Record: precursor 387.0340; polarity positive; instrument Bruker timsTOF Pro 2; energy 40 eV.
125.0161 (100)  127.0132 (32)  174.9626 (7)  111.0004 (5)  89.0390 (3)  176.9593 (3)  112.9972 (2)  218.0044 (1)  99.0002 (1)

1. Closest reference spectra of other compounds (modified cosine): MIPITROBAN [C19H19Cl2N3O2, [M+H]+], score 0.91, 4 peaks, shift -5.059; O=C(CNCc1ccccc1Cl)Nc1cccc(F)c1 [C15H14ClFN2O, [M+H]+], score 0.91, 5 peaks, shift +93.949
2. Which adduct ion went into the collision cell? [M+H]+
3. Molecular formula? C16H16Cl2N2O3S
4. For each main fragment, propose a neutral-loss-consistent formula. 174.9626 C6H4ClO2S+, 89.0390 C7H5+
5. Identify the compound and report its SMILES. CN(CC(=O)NCc1ccc(Cl)cc1)S(=O)(=O)c1ccc(Cl)cc1
